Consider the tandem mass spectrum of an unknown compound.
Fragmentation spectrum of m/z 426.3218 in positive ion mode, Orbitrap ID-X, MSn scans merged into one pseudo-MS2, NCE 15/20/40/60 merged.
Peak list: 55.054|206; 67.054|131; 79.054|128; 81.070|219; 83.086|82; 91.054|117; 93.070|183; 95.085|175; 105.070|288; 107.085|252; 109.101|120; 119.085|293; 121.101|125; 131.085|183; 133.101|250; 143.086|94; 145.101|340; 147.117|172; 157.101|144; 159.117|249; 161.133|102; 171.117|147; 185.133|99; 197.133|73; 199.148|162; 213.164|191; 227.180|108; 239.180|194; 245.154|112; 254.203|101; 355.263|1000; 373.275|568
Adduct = [M+NH4]+
Fragments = 373.275 C24H37O3+; 355.263 C24H35O2+; 159.117 C12H15+; 145.101 C11H13+; 133.101 C10H13+; 119.085 C9H11+; 107.085 C8H11+; 105.070 C8H9+
Formula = C24H40O5
Rdbe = 5
Class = Lipids and lipid-like molecules > Steroids and steroid derivatives > Bile acids, alcohols and derivatives
Smiles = C(CC(=O)O)C(C)C1CCC2C3C(O)CC4CC(O)CCC4(C)C3CC(O)C12C
Reported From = Homo sapiens, Caenorhabditis elegans
